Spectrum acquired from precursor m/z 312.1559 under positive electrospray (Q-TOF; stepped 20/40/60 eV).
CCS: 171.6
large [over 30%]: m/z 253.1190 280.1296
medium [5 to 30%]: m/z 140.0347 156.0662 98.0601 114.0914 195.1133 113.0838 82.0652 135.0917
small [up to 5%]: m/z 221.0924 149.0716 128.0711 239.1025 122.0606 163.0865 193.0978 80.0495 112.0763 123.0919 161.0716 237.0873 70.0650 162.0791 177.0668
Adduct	[M+H]+
Formula	C14H21N3O5
Fragments	280.1296 C13H18N3O4+, 253.1190 C12H17N2O4+, 156.0662 C7H10NO3+, 140.0347 C6H6NO3+, 98.0601 C5H8NO+
Smiles	CNC(=O)C1(COC)CCCN1C(=O)c1cc(COC)on1
